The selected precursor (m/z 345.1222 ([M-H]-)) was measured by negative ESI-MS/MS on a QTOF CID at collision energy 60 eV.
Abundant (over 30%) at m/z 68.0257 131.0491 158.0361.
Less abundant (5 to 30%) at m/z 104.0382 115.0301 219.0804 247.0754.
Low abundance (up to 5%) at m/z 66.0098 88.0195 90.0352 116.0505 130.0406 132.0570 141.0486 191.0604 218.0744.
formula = C17H14N8O
fragments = 130.0406 C7H4N3-, 68.0257 C2H2N3-
smiles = O=C(Nc1cccc(-n2cnnn2)c1)c1ccc(Cn2cncn2)cc1
name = N-[3-(1H-1,2,3,4-tetrazol-1-yl)phenyl]-4-[(1H-1,2,4-triazol-1-yl)methyl]benzamide
